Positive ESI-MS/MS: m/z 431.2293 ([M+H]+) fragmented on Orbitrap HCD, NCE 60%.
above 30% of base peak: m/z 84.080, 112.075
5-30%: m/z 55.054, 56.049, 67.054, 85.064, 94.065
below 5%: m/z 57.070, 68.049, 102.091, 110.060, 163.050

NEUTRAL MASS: 430.2216
CANDIDATE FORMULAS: C21H36FN2O2PS (+0.3 ppm), C22H30N4O5 (+0.9 ppm), C21H35ClN2O5 (-3.3 ppm), C16H31N8O4P (+3.3 ppm); 57 CHNOPSFCl formulas within 5 ppm
FORMULA: C22H30N4O5
FRAGMENTS: 112.075 C6H10NO+; 94.065 C6H8N+; 84.080 C5H10N+; 67.054 C5H7+; 56.049 C3H6N+
DIAGNOSTIC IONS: 84.080 = tetrahydropyridinium (piperidine type); 57.070 = butyl cation
CLASS: Oxadiazoles
SMILES: CCOc1ccc(-c2noc(N3CCC(C(=O)NCC4CCCO4)CC3)n2)cc1OC
NAME: 1-[3-(4-ETHOXY-3-METHOXYPHENYL)-1,2,4-OXADIAZOL-5-YL]-N-[(OXOLAN-2-YL)METHYL]PIPERIDINE-4-CARBOXAMIDE
